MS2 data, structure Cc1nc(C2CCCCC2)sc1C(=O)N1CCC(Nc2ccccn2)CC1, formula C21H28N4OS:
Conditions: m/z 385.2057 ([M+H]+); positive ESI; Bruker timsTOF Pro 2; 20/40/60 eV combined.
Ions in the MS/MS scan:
98.0070 93
126.0021 36
180.0850 397
204.1142 49
208.0802 999
385.2075 850
Ion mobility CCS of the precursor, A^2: 197.1
